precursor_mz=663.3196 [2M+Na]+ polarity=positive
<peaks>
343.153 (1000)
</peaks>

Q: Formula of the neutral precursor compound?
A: C19H20N4O
Q: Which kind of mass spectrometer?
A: Bruker timsTOF Pro 2
Q: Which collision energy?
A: 20 eV
Q: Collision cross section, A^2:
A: 252.3
